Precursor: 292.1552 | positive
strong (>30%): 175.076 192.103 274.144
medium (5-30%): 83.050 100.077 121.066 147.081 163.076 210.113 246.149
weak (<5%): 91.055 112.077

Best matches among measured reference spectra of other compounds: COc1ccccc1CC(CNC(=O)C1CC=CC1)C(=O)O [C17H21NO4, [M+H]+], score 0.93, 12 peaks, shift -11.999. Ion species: [M+H]+. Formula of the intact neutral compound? C16H21NO4. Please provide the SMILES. COc1ccccc1CC(CNC(=O)C1CC1C)C(=O)O. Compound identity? 2-[(2-methoxyphenyl)methyl]-3-[(2-methylcyclopropyl)formamido]propanoic acid. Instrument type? Bruker timsTOF Pro 2. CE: 20 eV. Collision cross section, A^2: 164.9.
